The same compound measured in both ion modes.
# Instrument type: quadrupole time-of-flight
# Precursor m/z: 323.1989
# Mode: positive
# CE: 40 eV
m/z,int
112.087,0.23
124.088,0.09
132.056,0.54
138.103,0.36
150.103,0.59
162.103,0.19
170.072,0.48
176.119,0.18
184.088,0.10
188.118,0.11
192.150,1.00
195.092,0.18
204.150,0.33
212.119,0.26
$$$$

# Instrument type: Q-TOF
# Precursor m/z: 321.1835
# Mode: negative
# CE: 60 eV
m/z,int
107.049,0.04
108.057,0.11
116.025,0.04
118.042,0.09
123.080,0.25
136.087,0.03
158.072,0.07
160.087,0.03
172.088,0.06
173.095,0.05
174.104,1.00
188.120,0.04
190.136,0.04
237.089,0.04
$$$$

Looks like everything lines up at 322.1916 from 323.1989 as [M+H]+; 322.1908 from 321.1835 as [M-H]- neutral.
Q: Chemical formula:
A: C18H22N6
Q: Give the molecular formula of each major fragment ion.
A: from the [M+H]+ precursor, 192.150 C11H18N3+, 170.072 C10H8N3+, 150.103 C8H12N3+, 138.103 C7H12N3+, 132.056 C7H6N3+
Q: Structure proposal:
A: CC(C)c1n[nH]c(C2CN(c3ncccc3C#N)CC2C2CC2)n1
